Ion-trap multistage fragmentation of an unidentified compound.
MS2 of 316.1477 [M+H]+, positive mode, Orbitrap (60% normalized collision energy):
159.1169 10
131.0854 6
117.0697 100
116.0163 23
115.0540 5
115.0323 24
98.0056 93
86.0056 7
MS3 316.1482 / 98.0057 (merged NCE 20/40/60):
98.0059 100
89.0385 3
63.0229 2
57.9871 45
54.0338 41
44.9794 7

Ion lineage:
C17H22N3OS+, minus C13H18N2O gives C4H4NS+
Best-fit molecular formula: C17H21N3OS. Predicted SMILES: CC1(C)CCC(NC(=O)NCc2nccs2)c2ccccc21.
